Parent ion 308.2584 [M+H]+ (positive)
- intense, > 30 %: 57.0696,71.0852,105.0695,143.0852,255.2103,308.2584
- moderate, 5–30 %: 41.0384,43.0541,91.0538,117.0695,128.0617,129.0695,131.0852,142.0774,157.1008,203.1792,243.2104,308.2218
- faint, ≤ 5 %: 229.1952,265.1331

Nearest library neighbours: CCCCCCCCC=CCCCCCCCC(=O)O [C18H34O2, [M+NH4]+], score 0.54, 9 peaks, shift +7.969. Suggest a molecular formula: C19H33NO2. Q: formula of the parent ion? C19H34NO2+. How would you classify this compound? Organic nitrogen compounds > Organonitrogen compounds > Amines. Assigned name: Fingolimod. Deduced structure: CCCCCCCCc1ccc(CCC(N)(CO)CO)cc1. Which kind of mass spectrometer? Orbitrap ID-X. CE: merged NCE 20/30/60.
